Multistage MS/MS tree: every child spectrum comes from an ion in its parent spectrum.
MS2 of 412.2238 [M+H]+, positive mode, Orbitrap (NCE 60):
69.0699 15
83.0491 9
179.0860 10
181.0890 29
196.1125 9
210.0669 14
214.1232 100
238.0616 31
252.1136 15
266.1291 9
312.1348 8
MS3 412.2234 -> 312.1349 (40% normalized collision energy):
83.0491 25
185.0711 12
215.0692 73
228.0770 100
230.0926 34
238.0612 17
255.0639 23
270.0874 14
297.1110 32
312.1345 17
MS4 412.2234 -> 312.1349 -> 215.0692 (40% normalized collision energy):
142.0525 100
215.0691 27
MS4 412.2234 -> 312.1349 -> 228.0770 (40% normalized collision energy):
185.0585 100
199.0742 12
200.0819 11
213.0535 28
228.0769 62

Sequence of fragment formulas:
C23H30N3O4+ -(C6H12O)-> C17H18N3O3+ -(C5H8O)-> C12H10N3O2+
Assigned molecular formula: C23H29N3O4
Molecular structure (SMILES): C(C)(C)(C=C)C12C=C(OC)C(=O)N3C(C(C)C)C(=O)NC31N(OC)c1ccccc12
